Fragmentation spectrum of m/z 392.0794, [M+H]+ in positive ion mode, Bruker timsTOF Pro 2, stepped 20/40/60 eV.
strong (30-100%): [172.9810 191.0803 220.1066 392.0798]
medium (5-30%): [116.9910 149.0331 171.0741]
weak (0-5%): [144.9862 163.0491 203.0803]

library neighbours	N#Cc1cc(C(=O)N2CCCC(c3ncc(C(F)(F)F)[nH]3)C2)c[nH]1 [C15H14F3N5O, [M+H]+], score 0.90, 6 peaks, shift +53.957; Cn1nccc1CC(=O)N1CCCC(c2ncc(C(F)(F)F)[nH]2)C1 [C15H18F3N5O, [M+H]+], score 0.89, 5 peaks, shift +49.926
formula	C16H14ClF4N3O2
smiles	FC(F)(F)c1cnc(C2CCCN(C(=O)c3cc(F)cc(Cl)c3O)C2)[nH]1
name	2-chloro-4-fluoro-6-{3-[5-(trifluoromethyl)-1H-imidazol-2-yl]piperidine-1-carbonyl}phenol
